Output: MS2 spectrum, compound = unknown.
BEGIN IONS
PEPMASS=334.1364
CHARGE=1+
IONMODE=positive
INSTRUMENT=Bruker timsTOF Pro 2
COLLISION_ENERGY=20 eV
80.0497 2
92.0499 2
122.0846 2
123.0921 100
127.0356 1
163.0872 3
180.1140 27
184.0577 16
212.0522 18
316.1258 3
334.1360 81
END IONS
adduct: [M+H]+
formula: C17H17F2N3O2
smiles: N(CC(=O)N(C)Cc1ccncc1)C(=O)Cc1c(F)cccc1F
